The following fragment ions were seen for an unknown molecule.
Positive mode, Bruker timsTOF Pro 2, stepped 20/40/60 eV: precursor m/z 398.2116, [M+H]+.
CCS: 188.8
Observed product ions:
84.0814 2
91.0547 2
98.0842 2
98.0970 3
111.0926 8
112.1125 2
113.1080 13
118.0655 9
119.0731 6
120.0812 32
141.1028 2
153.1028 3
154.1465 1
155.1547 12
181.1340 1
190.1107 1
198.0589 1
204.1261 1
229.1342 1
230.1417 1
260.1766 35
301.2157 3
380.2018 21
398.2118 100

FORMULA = C19H31N3O4S
GROUPS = amide, alcohol, tertiary amine, aniline nitrogen, sulfonamide, benzene ring, piperazine
SMILES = Cc1ccccc1N(CC(=O)N1CCN(CC(C)(C)O)C(C)C1)S(C)(=O)=O
